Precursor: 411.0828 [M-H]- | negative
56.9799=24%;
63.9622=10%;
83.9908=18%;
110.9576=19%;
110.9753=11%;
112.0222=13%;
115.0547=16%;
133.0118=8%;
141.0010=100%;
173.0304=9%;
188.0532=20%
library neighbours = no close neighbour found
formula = C21H20N2O3S2
precursor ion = C21H19N2O3S2-
smiles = CN(c1ccsc1C(=O)Nc1ccc2c(c1)CCC2)S(=O)(=O)c1ccccc1
instrument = Orbitrap ID-X
collision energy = NCE 60
